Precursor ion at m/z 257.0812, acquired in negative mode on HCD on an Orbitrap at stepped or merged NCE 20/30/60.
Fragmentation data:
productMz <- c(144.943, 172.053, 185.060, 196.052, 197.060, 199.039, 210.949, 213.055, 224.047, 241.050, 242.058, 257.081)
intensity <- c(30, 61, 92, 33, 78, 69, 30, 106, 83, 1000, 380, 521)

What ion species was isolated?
[M-H]-
State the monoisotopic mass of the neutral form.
258.0892
Elemental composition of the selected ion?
C15H13O4-
Determine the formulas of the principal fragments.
242.058 C14H10O4-, 241.050 C14H9O4-, 213.055 C13H9O3-
Fragment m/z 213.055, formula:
C13H9O3-
NEUTRAL_LOSSES:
CH3 (a methyl radical) to 242.058
Anyone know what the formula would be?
C15H14O4
What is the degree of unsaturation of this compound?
9
Class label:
Phenylpropanoids and polyketides > Stilbenes
Natural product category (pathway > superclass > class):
Shikimates and Phenylpropanoids > Stilbenoids > Monomeric stilbenes
Key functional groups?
phenol, methoxy, benzene ring
Molecular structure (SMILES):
COc1ccc(C=Cc2cc(O)cc(O)c2)cc1O
Chemical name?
Rhapontigenin
Occurs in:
Rheum rhaponticum, Rheum rhabarbarum, Rheum undulatum, among others
